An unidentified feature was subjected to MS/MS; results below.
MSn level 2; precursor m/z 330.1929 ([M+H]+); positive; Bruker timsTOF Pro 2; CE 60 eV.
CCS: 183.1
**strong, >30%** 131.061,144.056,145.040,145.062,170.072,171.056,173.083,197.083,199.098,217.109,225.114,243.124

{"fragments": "217.109 C11H13N4O+; 199.098 C11H11N4+; 144.056 C8H6N3+", "formula": "C17H23N5O2", "rdbe": "9", "groups": "amide, alcohol, aniline nitrogen, benzene ring, piperidine, pyrimidine", "smiles": "CNC(=O)C1CCN(c2nc(NCCO)c3ccccc3n2)CC1", "name": "1-{4-[(2-hydroxyethyl)amino]quinazolin-2-yl}-N-methylpiperidine-4-carboxamide"}
